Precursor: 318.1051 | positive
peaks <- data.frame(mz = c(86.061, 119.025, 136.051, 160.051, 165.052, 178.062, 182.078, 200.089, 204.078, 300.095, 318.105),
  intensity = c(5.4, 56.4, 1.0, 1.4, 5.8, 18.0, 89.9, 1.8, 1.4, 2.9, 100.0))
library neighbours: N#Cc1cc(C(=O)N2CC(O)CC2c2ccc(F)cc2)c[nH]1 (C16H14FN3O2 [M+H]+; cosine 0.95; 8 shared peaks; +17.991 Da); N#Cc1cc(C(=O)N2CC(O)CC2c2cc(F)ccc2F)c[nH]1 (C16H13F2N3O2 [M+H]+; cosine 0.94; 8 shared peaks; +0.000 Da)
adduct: [M+H]+
formula: C16H13F2N3O2
fragments: 182.078 C10H10F2N+; 178.062 C8H8N3O2+; 165.052 C10H7F2+
name: 4-[2-(3,4-difluorophenyl)-4-hydroxypyrrolidine-1-carbonyl]-1H-pyrrole-2-carbonitrile
smiles: OC1CC(c2ccc(F)c(F)c2)N(C(=O)c2c[nH]c(C#N)c2)C1
instrument: Bruker timsTOF Pro 2
collision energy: 20 eV
ccs: 174.5
